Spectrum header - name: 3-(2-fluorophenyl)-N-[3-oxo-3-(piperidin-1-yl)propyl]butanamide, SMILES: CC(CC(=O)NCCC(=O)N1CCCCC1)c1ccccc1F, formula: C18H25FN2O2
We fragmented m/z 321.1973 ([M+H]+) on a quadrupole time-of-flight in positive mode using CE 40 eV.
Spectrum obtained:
strong (>30%): 86.096 123.061 140.107
medium (5-30%): 103.054 109.045 112.076 137.076 157.134 165.071
weak (<5%): 72.044 128.107
